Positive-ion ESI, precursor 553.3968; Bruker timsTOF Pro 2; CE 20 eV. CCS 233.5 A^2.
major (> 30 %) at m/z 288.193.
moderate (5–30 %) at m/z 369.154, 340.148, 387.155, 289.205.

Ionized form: [2M+Na]+. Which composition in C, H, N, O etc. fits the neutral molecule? C16H27NO2. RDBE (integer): 4.
